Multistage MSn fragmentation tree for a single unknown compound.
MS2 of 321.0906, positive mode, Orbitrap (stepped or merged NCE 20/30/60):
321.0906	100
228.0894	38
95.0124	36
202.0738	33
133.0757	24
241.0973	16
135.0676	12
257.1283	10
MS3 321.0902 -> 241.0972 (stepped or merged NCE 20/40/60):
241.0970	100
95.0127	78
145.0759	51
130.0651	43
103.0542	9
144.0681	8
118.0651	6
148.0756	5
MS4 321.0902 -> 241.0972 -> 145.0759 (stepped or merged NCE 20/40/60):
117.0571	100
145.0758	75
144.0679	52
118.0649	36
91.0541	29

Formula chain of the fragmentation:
C15H17N2O4S+ -(CH4O2S)-> C14H13N2O2+ -(C5H4O2)-> C9H9N2+
{"adduct": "[M+H]+", "formula": "C15H16N2O4S", "smiles": "O=C(Nc1ccc(N2CCCCS2(=O)=O)cc1)c1ccco1"}
